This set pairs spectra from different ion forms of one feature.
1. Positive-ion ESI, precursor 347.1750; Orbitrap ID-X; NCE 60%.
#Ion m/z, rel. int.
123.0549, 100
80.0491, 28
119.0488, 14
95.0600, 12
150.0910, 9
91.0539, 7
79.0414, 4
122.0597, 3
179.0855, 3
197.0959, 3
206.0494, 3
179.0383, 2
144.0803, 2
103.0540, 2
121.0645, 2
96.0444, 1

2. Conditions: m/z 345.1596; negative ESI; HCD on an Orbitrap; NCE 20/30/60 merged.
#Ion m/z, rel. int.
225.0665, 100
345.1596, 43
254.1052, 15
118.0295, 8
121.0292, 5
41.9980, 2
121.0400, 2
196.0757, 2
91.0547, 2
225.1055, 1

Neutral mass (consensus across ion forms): 346.1677 from 347.1750 as [M+H]+, 346.1669 from 345.1596 as [M-H]-
1. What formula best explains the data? C22H22N2O2
2. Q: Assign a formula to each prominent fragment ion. from the [M+H]+ precursor, 150.0910 C9H12NO+; 123.0549 C6H7N2O+; 119.0488 C8H7O+; 95.0600 C5H7N2+; 80.0491 C5H6N+
3. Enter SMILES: CCOc1ccc(C(Cc2ccccc2)NC(=O)c2ccncc2)cc1
